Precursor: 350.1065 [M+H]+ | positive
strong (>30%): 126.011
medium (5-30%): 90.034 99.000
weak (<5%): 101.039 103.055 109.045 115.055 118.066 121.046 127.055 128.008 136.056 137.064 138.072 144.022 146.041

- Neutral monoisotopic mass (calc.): 349.0993
- What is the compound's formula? C17H17ClFN3O2
- Proposed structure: C1(c2cccc(F)c2)CN(C(=O)NCc2ccc(Cl)cn2)CCO1
- Which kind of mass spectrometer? Bruker timsTOF Pro 2
- Energy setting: 60 eV
- CCS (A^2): 181.5
